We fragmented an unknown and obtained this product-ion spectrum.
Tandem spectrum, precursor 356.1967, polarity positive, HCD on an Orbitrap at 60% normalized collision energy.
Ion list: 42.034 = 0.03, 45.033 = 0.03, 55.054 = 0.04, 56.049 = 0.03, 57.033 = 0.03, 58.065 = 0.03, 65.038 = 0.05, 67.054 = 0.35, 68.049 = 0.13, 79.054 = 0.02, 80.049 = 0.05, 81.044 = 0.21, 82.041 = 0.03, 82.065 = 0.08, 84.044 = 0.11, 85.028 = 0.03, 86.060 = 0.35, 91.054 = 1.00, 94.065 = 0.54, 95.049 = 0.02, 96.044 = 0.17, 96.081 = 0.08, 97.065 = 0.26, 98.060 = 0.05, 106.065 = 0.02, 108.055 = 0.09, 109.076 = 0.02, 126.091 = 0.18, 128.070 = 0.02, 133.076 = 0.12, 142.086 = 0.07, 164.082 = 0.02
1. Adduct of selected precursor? [M+H]+
2. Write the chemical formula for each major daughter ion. 126.091 C7H12NO+; 97.065 C6H9O+; 96.044 C5H6NO+; 94.065 C6H8N+; 91.054 C7H7+; 86.060 C4H8NO+; 81.044 C4H5N2+; 67.054 C5H7+
3. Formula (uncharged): C20H25N3O3
4. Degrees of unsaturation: 10
5. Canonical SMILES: COC1CC(COc2cccnc2)N(CC(=O)NCc2ccccc2)C1
